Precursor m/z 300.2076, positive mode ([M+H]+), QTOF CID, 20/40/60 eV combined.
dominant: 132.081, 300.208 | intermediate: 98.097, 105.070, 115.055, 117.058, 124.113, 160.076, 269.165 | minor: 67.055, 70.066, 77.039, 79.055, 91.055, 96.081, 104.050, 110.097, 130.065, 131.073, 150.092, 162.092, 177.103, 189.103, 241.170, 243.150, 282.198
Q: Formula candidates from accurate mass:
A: C18H25N3O (+1.9 ppm), C8H23F2N9O (+3.2 ppm), C13H25F4N3 (+6.2 ppm), C15H29N3OS (-9.4 ppm); 11 CHNOPSFCl formulas within 10 ppm
Q: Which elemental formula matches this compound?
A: C18H25N3O
Q: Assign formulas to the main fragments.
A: 160.076 C10H10NO+; 132.081 C9H10N+; 124.113 C8H14N+; 117.058 C8H7N+; 98.097 C6H12N+
Q: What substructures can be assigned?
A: amide, tertiary amine, pyridine, pyrrolidine
Q: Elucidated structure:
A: c1(C(=O)N2CCC3CCC(C2)N3C)ccc2c(n1)CCCC2
